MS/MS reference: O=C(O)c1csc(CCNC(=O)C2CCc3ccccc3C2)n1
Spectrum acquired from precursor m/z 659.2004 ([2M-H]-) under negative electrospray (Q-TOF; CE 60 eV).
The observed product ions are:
mass,Height,Annotation
98.0067,3,C4H4NS-
127.0336,83,C5H7N2S-
174.0926,39,C11H12NO-
198.0925,89,
200.1078,3,C13H14NO-
251.1196,4,
285.1067,100,C16H17N2OS-
Collision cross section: 247.9
